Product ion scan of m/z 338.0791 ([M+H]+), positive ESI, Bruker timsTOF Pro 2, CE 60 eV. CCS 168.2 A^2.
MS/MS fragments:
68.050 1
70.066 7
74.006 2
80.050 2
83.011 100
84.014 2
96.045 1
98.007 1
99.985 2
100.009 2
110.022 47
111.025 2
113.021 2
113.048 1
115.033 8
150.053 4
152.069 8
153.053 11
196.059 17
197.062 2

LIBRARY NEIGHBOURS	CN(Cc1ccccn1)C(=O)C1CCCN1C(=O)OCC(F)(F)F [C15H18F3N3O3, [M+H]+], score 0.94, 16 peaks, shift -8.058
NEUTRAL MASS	337.0708
CANDIDATE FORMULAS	C12H14F3N3O3S (+3.0 ppm), C9H12F5N3O5 (+6.3 ppm), C17H14F3NOS (-8.9 ppm); 95 CHNOPSFCl formulas within 10 ppm
FORMULA	C12H14F3N3O3S
PRECURSOR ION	C12H15F3N3O3S+
FRAGMENTS	152.069 C6H9F3N+; 110.022 C3H3F3N+; 83.011 C2H2F3+
DIAGNOSTIC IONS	70.066 = pyrrolinium (proline/pyrrolidine immonium)
SMILES	FC(F)(F)COC(=O)N1CCCC1C(=O)N(C)c1nccs1
